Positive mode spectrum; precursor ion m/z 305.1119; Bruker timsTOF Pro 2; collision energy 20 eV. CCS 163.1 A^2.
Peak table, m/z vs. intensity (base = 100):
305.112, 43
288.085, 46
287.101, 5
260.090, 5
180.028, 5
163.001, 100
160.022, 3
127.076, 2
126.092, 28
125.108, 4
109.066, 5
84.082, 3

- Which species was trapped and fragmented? [M+H]+
- Identify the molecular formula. C13H15F3N2O3
- Structural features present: amide, lactam, furan, trifluoromethyl
- SMILES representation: CC1(C)NC(=O)CCC1NC(=O)c1ccoc1C(F)(F)F
